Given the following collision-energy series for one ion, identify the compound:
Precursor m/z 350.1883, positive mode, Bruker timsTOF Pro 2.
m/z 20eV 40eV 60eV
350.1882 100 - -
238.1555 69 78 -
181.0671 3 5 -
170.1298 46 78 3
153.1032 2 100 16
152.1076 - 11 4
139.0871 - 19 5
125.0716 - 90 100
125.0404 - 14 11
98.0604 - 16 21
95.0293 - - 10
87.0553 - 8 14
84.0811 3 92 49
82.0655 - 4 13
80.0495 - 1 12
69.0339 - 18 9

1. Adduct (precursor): [M+H]+
2. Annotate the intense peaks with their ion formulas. 238.1555 C12H20N3O2+, 170.1298 C8H16N3O+, 139.0871 C7H11N2O+, 125.0404 C7H6FO+, 98.0604 C5H8NO+, 87.0553 C3H7N2O+, 84.0811 C5H10N+, 82.0655 C5H8N+
3. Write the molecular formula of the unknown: C18H24FN3O3
4. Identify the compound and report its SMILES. C1CN(C(=O)CCCOc2ccc(F)cc2)CCC1N1CCNC1=O
